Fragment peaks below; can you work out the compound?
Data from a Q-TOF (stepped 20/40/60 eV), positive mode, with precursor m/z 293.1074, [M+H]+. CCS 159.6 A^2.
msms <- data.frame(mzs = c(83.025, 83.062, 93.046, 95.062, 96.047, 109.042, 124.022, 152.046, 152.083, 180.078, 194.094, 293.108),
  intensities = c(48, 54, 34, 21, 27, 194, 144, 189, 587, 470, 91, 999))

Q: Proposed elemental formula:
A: C13H16N4O2S
Q: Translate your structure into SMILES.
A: COc1ccnc(N2CCOC(c3nc(C)cs3)C2)n1
Q: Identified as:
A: 4-(4-methoxypyrimidin-2-yl)-2-(4-methyl-1,3-thiazol-2-yl)morpholine
